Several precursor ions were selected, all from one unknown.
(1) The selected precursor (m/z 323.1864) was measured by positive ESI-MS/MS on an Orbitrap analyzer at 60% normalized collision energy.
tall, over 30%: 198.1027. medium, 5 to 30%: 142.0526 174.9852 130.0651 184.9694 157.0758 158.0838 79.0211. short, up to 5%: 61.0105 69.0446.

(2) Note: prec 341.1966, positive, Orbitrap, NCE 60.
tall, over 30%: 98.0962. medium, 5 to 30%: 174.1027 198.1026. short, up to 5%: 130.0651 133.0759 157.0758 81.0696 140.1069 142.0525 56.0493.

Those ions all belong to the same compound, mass 340.1897 from 323.1864 as [M+H-H2O]+; 340.1893 from 341.1966 as [M+H]+.
{"formula": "C19H24N4O2", "fragments": "from the [M+H]+ precursor, 198.1026 C12H12N3+, 174.1027 C10H12N3+, 157.0758 C10H9N2+, 98.0962 C6H12N+", "name": "1-acetamido-N-(5-methyl-1-phenyl-1H-pyrazol-3-yl)cyclohexane-1-carboxamide", "smiles": "CC(=O)NC1(C(=O)Nc2cc(C)n(-c3ccccc3)n2)CCCCC1"}
